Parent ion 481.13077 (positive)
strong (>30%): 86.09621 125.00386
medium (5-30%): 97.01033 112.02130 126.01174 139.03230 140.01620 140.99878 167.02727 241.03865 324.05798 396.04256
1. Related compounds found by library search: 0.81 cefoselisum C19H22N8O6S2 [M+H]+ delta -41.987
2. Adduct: [M]+
3. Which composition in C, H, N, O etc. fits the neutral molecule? C19H25N6O5S2+
4. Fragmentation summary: 396.04256 C14H14N5O5S2+; 324.05798 C12H14N5O2S2+; 167.02727 C7H7N2OS+; 140.01620 C6H6NOS+; 126.01174 C4H4N3S+; 125.00386 C4H3N3S+; 112.02130 C5H6NS+; 86.09621 C5H12N+
5. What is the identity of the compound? cefepime
6. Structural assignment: CON=C(C(=O)NC1C(=O)N2C(C(=O)O)=C(C[N+]3(C)CCCC3)CSC12)c1csc(N)n1
7. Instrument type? Orbitrap ID-X, MSn scans merged into one pseudo-MS2
8. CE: NCE 15/20/40/60 merged
